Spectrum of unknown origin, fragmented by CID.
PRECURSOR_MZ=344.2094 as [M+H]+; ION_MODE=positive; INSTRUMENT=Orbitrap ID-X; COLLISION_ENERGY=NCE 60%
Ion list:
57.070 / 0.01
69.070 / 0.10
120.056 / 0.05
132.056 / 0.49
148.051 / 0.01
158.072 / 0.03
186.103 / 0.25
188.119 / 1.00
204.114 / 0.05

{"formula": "C18H25N5O2", "smiles": "c1c(-c2noc(C(=O)N(C)CCCC)n2)ccnc1N1CCCCC1", "name": "N-BUTYL-N-METHYL-3-[2-(PIPERIDIN-1-YL)PYRIDIN-4-YL]-1,2,4-OXADIAZOLE-5-CARBOXAMIDE"}
